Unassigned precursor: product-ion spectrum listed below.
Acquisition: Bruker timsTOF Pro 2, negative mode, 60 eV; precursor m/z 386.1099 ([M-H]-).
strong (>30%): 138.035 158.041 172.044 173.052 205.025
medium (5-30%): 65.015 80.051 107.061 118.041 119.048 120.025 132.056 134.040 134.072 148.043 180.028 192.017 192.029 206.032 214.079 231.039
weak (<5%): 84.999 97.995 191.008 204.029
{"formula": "C18H18FN5O2S", "smiles": "Cc1sc(NC(=O)c2cn(CC3(C)COC3)nn2)nc1-c1ccc(F)cc1"}
